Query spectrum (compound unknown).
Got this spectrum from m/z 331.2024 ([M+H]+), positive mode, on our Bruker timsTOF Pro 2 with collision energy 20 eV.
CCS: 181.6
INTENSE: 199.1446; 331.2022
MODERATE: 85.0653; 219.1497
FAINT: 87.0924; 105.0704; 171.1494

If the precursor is [M+H]+, then M = 331.2024 - 1.0073 = 330.1951 Da.
Formula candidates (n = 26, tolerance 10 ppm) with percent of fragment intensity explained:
C12H26N8OS +0.3 ppm, 100%
C19H26N2O3 +2.4 ppm, 100%
C13H27N6O2P +5.5 ppm, 100%
C12H23FN8O2 +7.0 ppm, 100%
C14H24F2N6O -8.6 ppm, 100%
Parsimony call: C19H26N2O3 (+2.4 ppm, RDBE 8) beats C12H26N8OS, which covers the fragments equally but needs more heteroatom kinds.
Fragment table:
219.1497 C13H19N2O+, loss of C6H8O2
199.1446 C10H19N2O2+, loss of C9H8O
87.0924 C4H11N2+, loss of C15H16O3
85.0653 C5H9O+, loss of C14H18N2O2
Substructure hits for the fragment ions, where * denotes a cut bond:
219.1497 *N1CCN(C(=O)Cc2ccc(C)cc2)CC1
199.1446 *N1CCN(C(=O)C2CCCCO2)CC1
87.0924 *N1CCN(*)CC1
85.0653 *C1CCCCO1
The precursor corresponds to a C19H26N2O3 species with structure O1CCCCC1C(=O)N1CCN(C(=O)Cc2ccc(C)cc2)CC1.
Stereo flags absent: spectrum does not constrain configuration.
